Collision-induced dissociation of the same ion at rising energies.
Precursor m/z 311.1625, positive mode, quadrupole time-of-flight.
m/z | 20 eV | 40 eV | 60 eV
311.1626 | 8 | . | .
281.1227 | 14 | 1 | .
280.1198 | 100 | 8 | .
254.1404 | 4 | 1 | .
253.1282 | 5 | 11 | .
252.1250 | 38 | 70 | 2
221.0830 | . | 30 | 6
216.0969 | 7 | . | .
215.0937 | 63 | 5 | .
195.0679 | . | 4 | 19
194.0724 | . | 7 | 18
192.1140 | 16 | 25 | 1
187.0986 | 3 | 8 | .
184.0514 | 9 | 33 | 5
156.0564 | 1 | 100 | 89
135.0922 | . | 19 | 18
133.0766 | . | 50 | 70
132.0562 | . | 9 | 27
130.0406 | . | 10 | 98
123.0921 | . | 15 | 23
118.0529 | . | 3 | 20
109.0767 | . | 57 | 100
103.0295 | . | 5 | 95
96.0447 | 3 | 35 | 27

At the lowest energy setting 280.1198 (C15H14N5O+) is the base peak; at the highest, 109.0767 (C6H9N2+) is.
ADDUCT	[M+H]+
FORMULA	C16H18N6O
SMILES	Cc1c(C2C(Nc3ccc(C#N)cn3)CC(=O)N2C)cnn1C
